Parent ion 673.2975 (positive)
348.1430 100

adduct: [2M+Na]+
formula: C17H19N5O2
fragments: 348.1430 C17H19N5NaO2+
instrument: Bruker timsTOF Pro 2
collision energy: stepped 20/40/60 eV
ccs: 238.1
